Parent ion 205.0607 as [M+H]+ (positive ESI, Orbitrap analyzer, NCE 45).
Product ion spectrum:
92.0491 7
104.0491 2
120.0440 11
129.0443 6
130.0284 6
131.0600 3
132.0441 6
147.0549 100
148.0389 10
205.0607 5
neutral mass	204.0535
precursor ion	C10H9N2O3+
formula	C10H8N2O3
rdbe	8
smiles	O=C(O)Cn1cnc2ccccc2c1=O
